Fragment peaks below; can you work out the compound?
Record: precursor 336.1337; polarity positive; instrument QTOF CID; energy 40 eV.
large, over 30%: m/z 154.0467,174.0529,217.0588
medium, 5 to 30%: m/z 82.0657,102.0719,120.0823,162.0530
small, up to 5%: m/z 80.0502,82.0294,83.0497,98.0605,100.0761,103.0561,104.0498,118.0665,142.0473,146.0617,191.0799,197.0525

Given [M+H]+, one obtains M = 336.1337 - 1.0073 = 335.1264 Da.
Taking C14H17F4N3O2 from the 59 candidates at 10 ppm (+2.2 ppm error, RDBE 6).
Sub-formulas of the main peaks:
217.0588 C9H8F3N2O+, loss of C5H10FNO
174.0529 C8H7F3N+, loss of C6H11FN2O2
154.0467 C8H6F2N+, loss of C6H12F2N2O2
120.0823 C5H11FNO+, loss of C9H7F3N2O
102.0719 C5H9FN+, loss of C9H9F3N2O2
Annotation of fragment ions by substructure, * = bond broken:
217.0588 *C(=O)NCCc1cccc(C(F)(F)F)n1
174.0529 *CCc1cccc(C(F)(F)F)n1
120.0823 *N1CC(F)CC1CO
102.0719 *CC1CC(F)CN1*
What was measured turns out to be O=C(NCCc1cccc(C(F)(F)F)n1)N1CC(F)CC1CO, i.e. C14H17F4N3O2.
